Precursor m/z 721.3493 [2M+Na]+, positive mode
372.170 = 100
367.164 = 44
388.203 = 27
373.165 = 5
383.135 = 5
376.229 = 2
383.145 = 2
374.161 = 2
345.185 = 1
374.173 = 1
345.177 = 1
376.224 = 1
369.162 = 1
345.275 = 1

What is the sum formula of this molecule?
C21H23N3O2
Which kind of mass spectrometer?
Bruker timsTOF Pro 2
Energy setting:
20 eV
Collision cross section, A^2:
272.0
